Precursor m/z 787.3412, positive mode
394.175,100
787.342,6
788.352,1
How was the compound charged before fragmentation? [2M+H]+. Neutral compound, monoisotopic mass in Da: 393.1664. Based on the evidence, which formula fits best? C20H22F3N3O2. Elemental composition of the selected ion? C40H45F6N6O4+. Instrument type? Bruker timsTOF Pro 2. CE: 20 eV. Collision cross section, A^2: 253.3.
